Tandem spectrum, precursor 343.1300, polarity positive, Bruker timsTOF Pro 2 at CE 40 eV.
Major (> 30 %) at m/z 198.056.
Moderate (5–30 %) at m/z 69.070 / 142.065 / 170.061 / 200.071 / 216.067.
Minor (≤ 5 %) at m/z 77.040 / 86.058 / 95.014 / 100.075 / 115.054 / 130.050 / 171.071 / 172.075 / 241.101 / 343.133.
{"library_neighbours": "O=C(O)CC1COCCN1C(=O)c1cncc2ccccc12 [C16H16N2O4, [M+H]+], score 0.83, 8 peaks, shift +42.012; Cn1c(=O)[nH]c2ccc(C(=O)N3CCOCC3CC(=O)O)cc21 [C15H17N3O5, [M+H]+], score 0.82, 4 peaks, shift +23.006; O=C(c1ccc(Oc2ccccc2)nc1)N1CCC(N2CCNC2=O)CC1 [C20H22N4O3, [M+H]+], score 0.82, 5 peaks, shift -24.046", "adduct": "[M+H]+", "formula": "C18H18N2O5", "precursor_ion": "C18H19N2O5+", "rdbe": "11", "name": "2-[4-(6-phenoxypyridine-3-carbonyl)morpholin-3-yl]acetic acid", "smiles": "O=C(O)CC1COCCN1C(=O)c1ccc(Oc2ccccc2)nc1"}
